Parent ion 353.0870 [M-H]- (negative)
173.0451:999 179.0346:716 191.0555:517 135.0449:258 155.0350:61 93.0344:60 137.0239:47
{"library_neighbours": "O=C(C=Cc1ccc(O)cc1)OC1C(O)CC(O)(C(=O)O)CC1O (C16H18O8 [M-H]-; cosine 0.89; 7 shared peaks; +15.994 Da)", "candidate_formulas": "C10H19FN6O3S2 (-0.4 ppm), C14H21Cl2F5 (+0.6 ppm), C16H18O9 (-2.3 ppm), C10H17ClF2N8S (-3.0 ppm), C20H18O4S (+4.8 ppm); 56 CHNOPSFCl formulas within 5 ppm", "formula": "C16H18O9", "fragments": "191.0555 C7H11O6-; 179.0346 C9H7O4-; 173.0451 C7H9O5-", "neutral_losses": "C9H6O3 (a caffeoyl unit) to 191.0555", "class": "Organic oxygen compounds > Organooxygen compounds > Alcohols and polyols", "np_class": "Shikimates and Phenylpropanoids; Phenylpropanoids (C6-C3); Cinnamic acids and derivatives", "smiles": "O=C(C=Cc1ccc(O)c(O)c1)OC1C(O)CC(O)(C(=O)O)CC1O", "name": "Cryptochlorogenic acid", "reported_from": "Prunus domestica, Morus alba and 24 more", "instrument": "Orbitrap ID-X", "collision_energy": "30% (normalized)"}
